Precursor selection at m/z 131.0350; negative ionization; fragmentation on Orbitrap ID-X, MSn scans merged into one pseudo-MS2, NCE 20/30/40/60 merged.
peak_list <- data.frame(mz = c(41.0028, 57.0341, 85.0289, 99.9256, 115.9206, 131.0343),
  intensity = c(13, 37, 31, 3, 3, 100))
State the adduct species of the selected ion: [M-H]-
Write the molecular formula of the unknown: C5H8O4
Translate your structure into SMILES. O=C(O)C1(O)CCOC1
